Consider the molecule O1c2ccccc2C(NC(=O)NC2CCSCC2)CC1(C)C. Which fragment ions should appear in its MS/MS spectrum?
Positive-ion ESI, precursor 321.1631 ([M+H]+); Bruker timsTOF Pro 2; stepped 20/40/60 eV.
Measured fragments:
STRONG [30-100%]	161.097
MEDIUM [5-30%]	107.049,119.050,91.055,118.069,101.042,146.073,133.065,105.070
WEAK [0-5%]	132.057,133.102,131.050,77.039,145.065,128.062
Collision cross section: 179.0
